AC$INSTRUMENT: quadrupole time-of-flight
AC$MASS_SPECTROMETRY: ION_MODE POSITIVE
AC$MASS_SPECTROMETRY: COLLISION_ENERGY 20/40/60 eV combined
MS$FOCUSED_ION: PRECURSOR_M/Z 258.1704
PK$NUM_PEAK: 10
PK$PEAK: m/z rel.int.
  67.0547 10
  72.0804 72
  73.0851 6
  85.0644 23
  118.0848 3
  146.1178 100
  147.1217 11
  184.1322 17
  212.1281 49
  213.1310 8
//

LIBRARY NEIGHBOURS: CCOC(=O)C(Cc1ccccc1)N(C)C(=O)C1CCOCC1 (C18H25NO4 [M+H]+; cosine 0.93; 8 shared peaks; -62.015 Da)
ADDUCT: [M+H]+
FORMULA: C13H23NO4
FRAGMENTS: 212.1281 C11H18NO3+, 184.1322 C10H18NO2+, 146.1178 C7H16NO2+, 85.0644 C5H9O+, 72.0804 C4H10N+, 67.0547 C5H7+
GROUPS: ester, amide
SMILES: CCOC(=O)C(C)(C)N(C)C(=O)C1CCOCC1
